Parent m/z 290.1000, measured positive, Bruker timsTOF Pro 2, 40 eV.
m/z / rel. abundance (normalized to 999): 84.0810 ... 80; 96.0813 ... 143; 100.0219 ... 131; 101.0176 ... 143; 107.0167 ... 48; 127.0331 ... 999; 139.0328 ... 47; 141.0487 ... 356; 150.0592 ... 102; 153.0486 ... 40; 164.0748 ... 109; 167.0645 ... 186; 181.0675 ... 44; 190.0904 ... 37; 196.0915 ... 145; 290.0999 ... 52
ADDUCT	[M+H]+
NEUTRAL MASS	289.0919
PRECURSOR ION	C11H20N3O2S2+
FRAGMENTS	167.0645 C8H11N2S+, 141.0487 C6H9N2S+, 127.0331 C5H7N2S+
FORMULA	C11H19N3O2S2
RDBE	4
GROUPS	tertiary amine, aniline nitrogen, piperazine, thiazole
NAME	4-(2-methanesulfonylethyl)-2-methyl-1-(1,3-thiazol-2-yl)piperazine
SMILES	CC1CN(CCS(C)(=O)=O)CCN1c1nccs1
